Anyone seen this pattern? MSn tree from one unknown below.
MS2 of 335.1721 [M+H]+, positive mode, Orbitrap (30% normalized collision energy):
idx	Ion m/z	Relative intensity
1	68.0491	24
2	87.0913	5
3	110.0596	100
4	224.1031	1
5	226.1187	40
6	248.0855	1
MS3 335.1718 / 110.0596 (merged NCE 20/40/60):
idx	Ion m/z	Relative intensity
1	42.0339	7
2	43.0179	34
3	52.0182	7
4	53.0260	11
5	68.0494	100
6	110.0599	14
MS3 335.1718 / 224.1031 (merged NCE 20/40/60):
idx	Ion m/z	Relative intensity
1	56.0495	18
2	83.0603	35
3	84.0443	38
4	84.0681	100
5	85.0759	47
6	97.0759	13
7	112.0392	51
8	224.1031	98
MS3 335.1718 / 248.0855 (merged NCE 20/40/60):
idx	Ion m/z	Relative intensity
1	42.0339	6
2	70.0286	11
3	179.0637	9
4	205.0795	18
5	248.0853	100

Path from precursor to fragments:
C16H23N4O4+, minus C10H15N3O3 gives C6H8NO+
C16H23N4O4+, minus C6H9NO gives C10H14N3O3+
formula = C16H22N4O4
smiles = Cc1noc(C)c1CN1CCN(C(=O)CN2C(=O)CCC2=O)CC1
